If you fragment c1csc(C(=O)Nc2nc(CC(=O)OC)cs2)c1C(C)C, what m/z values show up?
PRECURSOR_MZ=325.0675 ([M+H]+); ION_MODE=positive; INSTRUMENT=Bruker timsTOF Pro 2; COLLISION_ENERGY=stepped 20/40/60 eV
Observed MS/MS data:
91.055: 15
97.011: 8
125.043: 10 <C7H9S+>
135.027: 26 <C8H7S+>
153.038: 100 <C8H9OS+>
325.068: 30 <C14H17N2O3S2+>
CCS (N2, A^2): 177.2
